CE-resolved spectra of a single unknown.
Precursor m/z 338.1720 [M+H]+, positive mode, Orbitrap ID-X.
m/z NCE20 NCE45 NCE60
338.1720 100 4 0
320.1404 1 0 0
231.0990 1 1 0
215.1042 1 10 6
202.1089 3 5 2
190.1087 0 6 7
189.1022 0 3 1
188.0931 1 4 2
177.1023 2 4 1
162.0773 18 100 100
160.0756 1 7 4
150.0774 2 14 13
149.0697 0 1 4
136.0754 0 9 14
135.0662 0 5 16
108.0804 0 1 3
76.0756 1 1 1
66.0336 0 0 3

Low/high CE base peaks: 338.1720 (C17H20N7O+) / 162.0773 (C7H8N5+).
Q: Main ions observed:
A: 162.0773 C7H8N5+; 150.0774 C6H8N5+; 135.0662 C6H7N4+
Q: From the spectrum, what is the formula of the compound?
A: C17H19N7O
Q: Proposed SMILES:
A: Cc1nnc2ccc(N3CC(Cn4nc5c(cc4=O)CCC5)C3)nn12
